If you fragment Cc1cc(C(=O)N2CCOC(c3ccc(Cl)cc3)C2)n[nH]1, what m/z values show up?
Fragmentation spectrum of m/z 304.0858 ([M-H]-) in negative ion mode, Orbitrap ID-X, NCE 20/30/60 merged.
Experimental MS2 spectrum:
40.0188 (5);
41.9981 (8);
66.0344 (11);
81.0453 (51);
107.0610 (3);
125.0351 (100);
146.0718 (4);
150.0667 (18);
153.0106 (40);
164.0823 (2);
248.0351 (4);
260.0591 (4);
304.0852 (21)
